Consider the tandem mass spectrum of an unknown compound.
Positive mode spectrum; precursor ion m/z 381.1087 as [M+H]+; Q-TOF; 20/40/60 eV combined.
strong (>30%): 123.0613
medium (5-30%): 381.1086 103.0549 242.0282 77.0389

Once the [M+H]+ adduct is accounted for, M = 381.1087 - 1.0073 = 380.1014 Da.
formula_candidates=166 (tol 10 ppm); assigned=C18H18F2N2O3S; error=+2.1 ppm; rdbe=10
Fragment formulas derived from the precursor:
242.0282 C10H9FNO3S+, loss of C8H10FN
77.0389 C6H5+, loss of C12H14F2N2O3S; phenyl
Each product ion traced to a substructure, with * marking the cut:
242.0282 *C(=O)c1ccc(F)c(S(=O)(=O)N2CCC2)c1
With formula C18H18F2N2O3S, the structure that explains the spectrum is C(=O)(NCc1ccc(C)c(F)c1)c1ccc(F)c(S(=O)(=O)N2CCC2)c1.
